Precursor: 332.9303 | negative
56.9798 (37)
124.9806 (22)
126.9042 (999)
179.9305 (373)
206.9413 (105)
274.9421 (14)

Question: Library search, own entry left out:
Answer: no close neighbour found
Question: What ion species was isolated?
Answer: [M-H]-
Question: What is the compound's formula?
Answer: C8H7IN4OS
Question: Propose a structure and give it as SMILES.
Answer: c1nn(C)c(C(=O)Nc2nccs2)c1I
Question: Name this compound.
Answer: 4-iodo-1-methyl-N-(1,3-thiazol-2-yl)-1H-pyrazole-5-carboxamide
Question: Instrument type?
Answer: Orbitrap ID-X
Question: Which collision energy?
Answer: 60% (normalized)
